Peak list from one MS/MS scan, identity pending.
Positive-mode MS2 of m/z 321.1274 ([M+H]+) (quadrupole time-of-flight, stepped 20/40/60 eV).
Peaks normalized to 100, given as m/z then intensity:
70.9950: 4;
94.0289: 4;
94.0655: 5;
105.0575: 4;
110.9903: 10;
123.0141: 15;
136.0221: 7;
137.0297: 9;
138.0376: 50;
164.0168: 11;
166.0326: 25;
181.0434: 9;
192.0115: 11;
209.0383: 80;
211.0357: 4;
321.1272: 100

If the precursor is [M+H]+, then M = 321.1274 - 1.0073 = 320.1201 Da.
Within 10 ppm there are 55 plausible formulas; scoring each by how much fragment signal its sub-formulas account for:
C9H20N8OS2 -0.1 ppm, 57%
C13H21FN2O4S -1.5 ppm, 57%
C16H20N2O3S +2.1 ppm, 98%
C10H21N6O2PS +5.3 ppm, 94%
C16H20N2O3S (+2.1 ppm, RDBE 8) gives the best fit to the product ions.
How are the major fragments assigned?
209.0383 C9H9N2O2S+, loss of C7H12O
166.0326 C8H8NOS+, loss of C8H13NO2
164.0168 C8H6NOS+, loss of C8H15NO2
138.0376 C7H8NS+, loss of C9H13NO3
123.0141 C6H5NS+, loss of C10H16NO3
Putative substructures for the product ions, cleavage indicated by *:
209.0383 *NC(=O)c1nc(-c2ccco2)sc1C
166.0326 *c1nc(-c2ccco2)sc1C
164.0168 *c1nc(-c2ccco2)sc1C
The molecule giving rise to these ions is CCC1(NC(=O)c2nc(-c3ccco3)sc2C)CCOCC1 (C16H20N2O3S).
